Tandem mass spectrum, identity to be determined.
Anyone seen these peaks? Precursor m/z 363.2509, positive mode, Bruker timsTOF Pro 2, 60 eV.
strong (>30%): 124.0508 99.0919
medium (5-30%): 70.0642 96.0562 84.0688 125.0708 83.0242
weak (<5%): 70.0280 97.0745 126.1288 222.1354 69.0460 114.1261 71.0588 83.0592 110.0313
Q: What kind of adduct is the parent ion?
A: [M+H]+
Q: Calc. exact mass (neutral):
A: 362.2430
Q: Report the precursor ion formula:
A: C18H31N6O2+
Q: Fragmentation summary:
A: 124.0508 C5H6N3O+, 99.0919 C5H11N2+, 70.0642 C4H8N+
Q: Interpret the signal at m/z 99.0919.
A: C5H11N2+
Q: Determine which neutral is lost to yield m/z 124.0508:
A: C13H25N3O
Q: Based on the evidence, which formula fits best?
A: C18H30N6O2
Q: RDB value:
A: 7
Q: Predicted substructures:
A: amide, tertiary amine, urea, piperidine, piperazine, pyrazole
Q: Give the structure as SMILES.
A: CC1CC(C)CN(C(=O)CN2CCN(C(=O)Nc3ccnn3C)CC2)C1
